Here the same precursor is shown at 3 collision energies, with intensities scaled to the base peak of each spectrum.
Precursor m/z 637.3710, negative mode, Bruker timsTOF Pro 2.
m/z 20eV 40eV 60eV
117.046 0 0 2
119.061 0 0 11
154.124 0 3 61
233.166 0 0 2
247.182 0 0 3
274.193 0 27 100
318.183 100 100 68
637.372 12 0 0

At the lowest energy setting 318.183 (C17H24N3O3-) is the base peak; at the highest, 274.193 (C16H24N3O-) is.
1. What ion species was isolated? [2M-H]-
2. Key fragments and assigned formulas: 318.183 C17H24N3O3-, 274.193 C16H24N3O-, 154.124 C9H16NO-, 119.061 C7H7N2-
3. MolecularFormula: C17H25N3O3
4. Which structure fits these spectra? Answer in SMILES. CC(C)(C(=O)NC1CCCn2nc(C(=O)O)cc21)C1CCCC1
